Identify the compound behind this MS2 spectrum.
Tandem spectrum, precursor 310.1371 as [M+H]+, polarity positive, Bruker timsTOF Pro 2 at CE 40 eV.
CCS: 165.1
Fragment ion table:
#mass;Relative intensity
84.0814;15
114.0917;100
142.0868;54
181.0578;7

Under [M+H]+, neutral M equals 310.1371 - 1.0073 = 309.1298 Da.
Mass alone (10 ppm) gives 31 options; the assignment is C15H17F2N3O2, error +3.0 ppm, RDBE 8.
What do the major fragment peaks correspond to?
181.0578 C9H7F2N2+, loss of C6H11NO2
142.0868 C7H12NO2+, loss of C8H6F2N2
114.0917 C6H12NO+, loss of C9H6F2N2O
84.0814 C5H10N+, loss of C10H8F2N2O2
It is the C15H17F2N3O2 compound drawn as C(F)(F)n1c(CN2CCCC2C(=O)OC)nc2ccccc21.
